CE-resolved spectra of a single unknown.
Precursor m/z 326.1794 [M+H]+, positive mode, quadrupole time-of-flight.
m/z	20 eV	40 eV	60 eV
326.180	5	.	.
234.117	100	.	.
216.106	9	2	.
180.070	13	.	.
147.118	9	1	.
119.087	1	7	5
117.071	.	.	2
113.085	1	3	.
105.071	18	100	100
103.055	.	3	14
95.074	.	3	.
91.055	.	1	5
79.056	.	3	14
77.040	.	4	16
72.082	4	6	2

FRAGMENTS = 234.117 C10H20NO3S+; 180.070 C6H14NO3S+; 79.056 C6H7+; 77.040 C6H5+
FORMULA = C17H27NO3S
SMILES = Cc1ccccc1C(C)(C)CNC(=O)CS(=O)(=O)CC(C)C
NAME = N-[2-methyl-2-(2-methylphenyl)propyl]-2-(2-methylpropanesulfonyl)acetamide
